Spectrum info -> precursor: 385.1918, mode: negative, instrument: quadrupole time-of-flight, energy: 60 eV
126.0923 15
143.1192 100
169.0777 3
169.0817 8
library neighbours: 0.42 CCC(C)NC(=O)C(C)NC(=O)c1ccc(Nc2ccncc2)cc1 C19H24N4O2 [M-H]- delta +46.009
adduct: [M+HCOO]-
formula: C16H28N4O2S
smiles: CCC(C)NC(=O)C(C)NC(=O)NCc1csc(C(C)(C)C)n1
